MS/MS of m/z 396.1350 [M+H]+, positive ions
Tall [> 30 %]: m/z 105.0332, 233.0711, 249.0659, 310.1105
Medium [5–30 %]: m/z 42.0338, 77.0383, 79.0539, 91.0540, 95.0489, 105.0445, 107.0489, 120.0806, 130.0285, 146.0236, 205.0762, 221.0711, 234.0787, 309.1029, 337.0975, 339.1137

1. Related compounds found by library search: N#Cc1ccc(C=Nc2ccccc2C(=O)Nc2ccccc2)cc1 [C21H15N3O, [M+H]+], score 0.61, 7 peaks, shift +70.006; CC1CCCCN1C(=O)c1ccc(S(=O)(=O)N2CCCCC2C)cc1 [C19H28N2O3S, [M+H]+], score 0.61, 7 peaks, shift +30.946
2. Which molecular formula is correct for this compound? C24H17N3O3
3. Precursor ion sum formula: C24H18N3O3+
4. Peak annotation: 310.1105 C21H14N2O+; 249.0659 C15H9N2O2+; 233.0711 C15H9N2O+; 107.0489 C7H7O+; 105.0332 C7H5O+
5. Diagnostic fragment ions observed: 105.0332 = benzoyl; 91.0540 = benzyl/tropylium; 77.0383 = phenyl
6. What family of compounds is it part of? Pyrimidodiazepines
7. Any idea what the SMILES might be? CN1C(=O)c2ccccc2-n2c(nc3ccccc3c2=O)C12OC2c1ccccc1
8. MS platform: Orbitrap ID-X
9. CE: NCE 60
